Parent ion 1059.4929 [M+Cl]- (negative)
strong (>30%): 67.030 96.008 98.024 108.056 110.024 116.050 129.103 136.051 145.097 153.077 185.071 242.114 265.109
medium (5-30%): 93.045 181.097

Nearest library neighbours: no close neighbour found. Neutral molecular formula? C50H68N14O10. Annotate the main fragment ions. 67.030 C3H3N2-. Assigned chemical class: Carboxylic acids and derivatives / Amino acids, peptides, and analogues. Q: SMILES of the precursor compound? CCCCC(NC(C)=O)C(=O)NC1CC(=O)NCCCCC(C(=O)O)NC(=O)C(Cc2c[nH]c3ccccc23)NC(=O)C(CCCN=C(N)N)NC(=O)C(Cc2ccccc2)NC(=O)C(Cc2cnc[nH]2)NC1=O. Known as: Bremelanotide. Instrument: Orbitrap ID-X. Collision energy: merged NCE 15/20/60.
